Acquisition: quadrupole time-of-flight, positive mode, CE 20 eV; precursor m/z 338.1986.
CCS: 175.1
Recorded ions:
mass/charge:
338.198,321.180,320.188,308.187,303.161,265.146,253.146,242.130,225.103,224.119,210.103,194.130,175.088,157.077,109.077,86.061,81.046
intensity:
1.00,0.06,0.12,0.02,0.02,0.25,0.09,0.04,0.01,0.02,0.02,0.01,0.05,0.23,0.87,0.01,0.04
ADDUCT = [M+H]+
NEUTRAL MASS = 337.1903
FRAGMENTS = 320.188 C19H22N5+; 242.130 C14H16N3O+; 175.088 C10H11N2O+; 157.077 C10H9N2+; 109.077 C6H9N2+; 81.046 C4H5N2+
FORMULA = C19H23N5O
GROUPS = secondary amine, benzene ring, pyrazole
SMILES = c1ccc(-n2nccc2C2OCCC2NCc2ccnn2CC)cc1
